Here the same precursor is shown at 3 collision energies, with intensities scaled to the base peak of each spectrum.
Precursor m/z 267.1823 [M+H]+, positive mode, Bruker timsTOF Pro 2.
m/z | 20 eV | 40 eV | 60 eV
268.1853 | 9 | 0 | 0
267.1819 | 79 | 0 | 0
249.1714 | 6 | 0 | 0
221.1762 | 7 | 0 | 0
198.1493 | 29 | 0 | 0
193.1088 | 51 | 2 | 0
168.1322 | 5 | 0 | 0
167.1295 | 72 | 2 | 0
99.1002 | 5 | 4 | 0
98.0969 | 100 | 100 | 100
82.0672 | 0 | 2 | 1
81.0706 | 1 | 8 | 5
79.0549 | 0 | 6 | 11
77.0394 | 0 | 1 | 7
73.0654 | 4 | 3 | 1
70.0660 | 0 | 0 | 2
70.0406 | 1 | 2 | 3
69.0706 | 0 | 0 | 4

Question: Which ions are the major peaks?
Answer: 198.1493 C11H20NO2+; 193.1088 C9H13N4O+; 167.1295 C8H15N4+; 98.0969 C6H12N+; 79.0549 C6H7+
Question: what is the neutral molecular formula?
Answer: C13H22N4O2
Question: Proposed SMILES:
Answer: CC(C)C(O)C(=O)N1CCC(Cn2cncn2)CC1
Question: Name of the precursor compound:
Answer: (2S)-2-hydroxy-3-methyl-1-{4-[(1H-1,2,4-triazol-1-yl)methyl]piperidin-1-yl}butan-1-one
